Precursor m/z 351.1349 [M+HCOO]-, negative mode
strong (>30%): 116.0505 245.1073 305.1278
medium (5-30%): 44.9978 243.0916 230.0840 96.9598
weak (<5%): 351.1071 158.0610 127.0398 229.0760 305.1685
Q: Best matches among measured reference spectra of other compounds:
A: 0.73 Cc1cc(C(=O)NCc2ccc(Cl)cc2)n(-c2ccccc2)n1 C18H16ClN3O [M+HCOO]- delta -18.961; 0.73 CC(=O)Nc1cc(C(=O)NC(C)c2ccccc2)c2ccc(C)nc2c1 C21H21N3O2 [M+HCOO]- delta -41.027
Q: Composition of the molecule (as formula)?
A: C19H18N2O2
Q: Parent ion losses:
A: CH2O2 (formic acid from the adduct) to 305.1278
Q: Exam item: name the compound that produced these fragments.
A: Fusarindole B
Q: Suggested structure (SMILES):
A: OCC(O)C(c1c[nH]c2ccccc12)c1c[nH]c2ccccc12
Q: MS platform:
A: Orbitrap ID-X, MSn scans merged into one pseudo-MS2
Q: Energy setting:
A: stepped or merged NCE 20/30/40/60
